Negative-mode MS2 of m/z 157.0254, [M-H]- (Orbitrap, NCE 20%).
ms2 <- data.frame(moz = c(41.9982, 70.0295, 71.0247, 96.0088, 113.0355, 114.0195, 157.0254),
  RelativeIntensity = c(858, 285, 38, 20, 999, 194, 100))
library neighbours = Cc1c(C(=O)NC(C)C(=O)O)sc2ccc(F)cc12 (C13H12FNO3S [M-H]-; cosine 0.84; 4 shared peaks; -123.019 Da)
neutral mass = 158.0328
formula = C5H6N2O4
fragments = 114.0195 C4H4NO3-; 113.0355 C4H5N2O2-; 71.0247 C2H3N2O-; 70.0295 C3H4NO-; 41.9982 CNO-
rdbe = 4
groups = carboxylic acid, imide, urea
smiles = O=C1CC(C(=O)O)NC(=O)N1
name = L-Dihydroorotic acid
main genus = Homo
